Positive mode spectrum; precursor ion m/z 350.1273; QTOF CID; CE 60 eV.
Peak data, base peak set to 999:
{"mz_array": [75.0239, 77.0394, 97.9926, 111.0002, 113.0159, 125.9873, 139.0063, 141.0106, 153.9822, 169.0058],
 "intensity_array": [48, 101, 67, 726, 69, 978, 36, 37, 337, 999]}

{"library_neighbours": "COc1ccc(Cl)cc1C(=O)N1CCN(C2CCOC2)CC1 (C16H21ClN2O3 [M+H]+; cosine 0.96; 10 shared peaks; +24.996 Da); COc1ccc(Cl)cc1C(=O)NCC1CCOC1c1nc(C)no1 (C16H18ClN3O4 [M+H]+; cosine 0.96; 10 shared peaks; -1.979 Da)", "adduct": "[M+H]+", "neutral_mass": "349.1193", "formula": "C17H20ClN3O3", "smiles": "COc1ccc(Cl)cc1C(=O)NC1CCC(Cc2nnc(C)o2)C1"}
